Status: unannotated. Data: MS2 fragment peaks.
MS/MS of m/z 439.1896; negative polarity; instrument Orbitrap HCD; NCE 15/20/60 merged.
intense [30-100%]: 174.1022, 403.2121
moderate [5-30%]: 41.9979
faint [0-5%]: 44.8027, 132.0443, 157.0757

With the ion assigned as [M+Cl]-, the free molecule has mass 439.1896 - 34.9694 = 404.2202.
Within 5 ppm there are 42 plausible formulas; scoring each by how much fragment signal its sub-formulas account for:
C24H28N4O2 -2.5 ppm, 99%
C15H30FN8O2P -2.8 ppm, 97%
C17H28N10S -4.2 ppm, 95%
C19H31F3N4S -4.8 ppm, 93%
Discriminating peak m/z 157.0757: C24H28N4O2 explains as C10H9N2-; C15H30FN8O2P has no candidate.
Fragment-based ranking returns C24H28N4O2; error = -2.5 ppm, RDBE = 13.
The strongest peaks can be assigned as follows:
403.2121 C24H27N4O2-, loss of hydrogen chloride (ClH)
174.1022 C10H12N3-, loss of C14H16ClNO2
157.0757 C10H9N2-, loss of C14H19ClN2O2
41.9979 CNO-, loss of C23H28ClN3O; cyanate
Each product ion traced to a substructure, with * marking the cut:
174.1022 *NCCCc1nc2ccccc2[nH]1
157.0757 *CCCc1nc2ccccc2[nH]1
Identity: N-[3-(1H-benzimidazol-2-yl)propyl]-4-methyl-2-(1-oxo-1,3-dihydro-2H-isoindol-2-yl)pentanamide, C24H28N4O2, structure CC(C)CC(C(=O)NCCCc1nc2ccccc2[nH]1)N1Cc2ccccc2C1=O.
